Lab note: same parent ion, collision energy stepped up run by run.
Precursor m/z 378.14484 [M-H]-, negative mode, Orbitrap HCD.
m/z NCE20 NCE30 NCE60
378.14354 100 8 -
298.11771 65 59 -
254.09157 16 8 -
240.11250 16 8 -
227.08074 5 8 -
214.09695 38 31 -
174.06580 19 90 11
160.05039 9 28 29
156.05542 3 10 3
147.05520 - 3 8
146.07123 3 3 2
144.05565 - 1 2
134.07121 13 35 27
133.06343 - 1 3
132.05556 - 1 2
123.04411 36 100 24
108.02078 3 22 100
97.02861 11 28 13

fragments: 298.11771 C16H16N3O3-; 254.09157 C14H12N3O2-; 240.11250 C14H14N3O-; 214.09695 C12H12N3O-; 174.06580 C9H8N3O-; 160.05039 C8H6N3O-; 134.07121 C7H8N3-; 123.04411 C7H7O2-
formula: C21H21N3O4
smiles: COc1ccccc1OCC(=O)Nc1c(C#N)c(C)c(C)n1Cc1ccco1
